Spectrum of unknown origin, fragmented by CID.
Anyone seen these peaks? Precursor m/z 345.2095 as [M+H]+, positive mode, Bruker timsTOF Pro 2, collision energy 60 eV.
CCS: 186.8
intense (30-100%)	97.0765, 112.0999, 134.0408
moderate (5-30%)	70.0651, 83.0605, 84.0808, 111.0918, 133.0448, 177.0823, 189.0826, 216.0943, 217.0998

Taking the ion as [M+H]+, the neutral mass is 345.2095 - 1.0073 = 344.2022 Da.
Elemental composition C19H25FN4O (+2.9 ppm, RDBE 9), picked from 30 formulas within 10 ppm.
Main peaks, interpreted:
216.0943 C12H11FN3+, loss of C7H15NO
189.0826 C11H10FN2+, loss of C8H16N2O
177.0823 C10H10FN2+, loss of C9H16N2O
134.0408 C8H5FN+, loss of C11H21N3O
112.0999 C6H12N2+, loss of C13H14FN2O
97.0765 C5H9N2+, loss of C14H17FN2O
84.0808 C5H10N+, loss of C14H16FN3O
83.0605 C4H7N2+, loss of C15H19FN2O
70.0651 C4H8N+, loss of C15H18FN3O; pyrrolinium (proline/pyrrolidine immonium)
Substructure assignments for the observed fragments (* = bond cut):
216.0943 *N1CCN(Cc2cc(F)ccc2C#N)CC1
134.0408 *Cc1cc(F)ccc1C#N
112.0999 *C(C)N1CCN(*)CC1
97.0765 *CN1CCN(*)CC1
The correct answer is 4-fluoro-2-({4-[1-oxo-1-(pyrrolidin-1-yl)propan-2-yl]piperazin-1-yl}methyl)benzonitrile, C19H25FN4O, SMILES C(=O)(C(C)N1CCN(Cc2cc(F)ccc2C#N)CC1)N1CCCC1.
